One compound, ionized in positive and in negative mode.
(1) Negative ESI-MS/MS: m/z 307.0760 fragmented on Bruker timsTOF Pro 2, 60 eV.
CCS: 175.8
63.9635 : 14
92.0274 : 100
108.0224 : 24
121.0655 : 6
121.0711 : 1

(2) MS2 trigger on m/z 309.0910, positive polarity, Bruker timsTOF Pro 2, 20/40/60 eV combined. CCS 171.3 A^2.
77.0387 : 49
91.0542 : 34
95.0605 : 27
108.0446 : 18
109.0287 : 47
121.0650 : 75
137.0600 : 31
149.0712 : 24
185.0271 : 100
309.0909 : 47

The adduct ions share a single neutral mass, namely 308.0833 from 307.0760 as [M-H]-, 308.0837 from 309.0910 as [M+H]+.
formula: C14H16N2O4S
fragments: from the [M-H]- precursor, 121.0655 C8H9O-; 92.0274 C6H4O-; 63.9635 O2S-
smiles: CCOc1ccc(S(=O)(=O)Nc2nocc2C2CC2)cc1
